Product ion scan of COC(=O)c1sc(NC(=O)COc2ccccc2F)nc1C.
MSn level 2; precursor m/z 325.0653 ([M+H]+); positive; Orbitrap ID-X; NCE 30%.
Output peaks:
strong (>30%): 325.0651 [C14H14FN2O4S+] 185.0378 [C7H9N2O2S+] 173.0379 [C6H9N2O2S+] 172.0300 [C6H8N2O2S+]
medium (5-30%): 214.0407 [C8H10N2O3S+] 213.0329 [C8H9N2O3S+] 199.0171 [C7H7N2O3S+] 125.0396 [C7H6FO+]
weak (<5%): 307.0545 [C14H12FN2O3S+] 171.0348
